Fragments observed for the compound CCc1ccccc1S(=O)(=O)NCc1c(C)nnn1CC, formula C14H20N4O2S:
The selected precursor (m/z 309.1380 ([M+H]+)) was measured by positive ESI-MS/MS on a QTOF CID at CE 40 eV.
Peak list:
dominant, 30-100%:
105.071 / 111.067
intermediate, 5-30%:
68.050 / 77.040 / 79.055 / 83.061 / 84.057 / 96.056 / 103.055 / 112.087 / 124.087 / 139.098 / 169.033 / 309.138
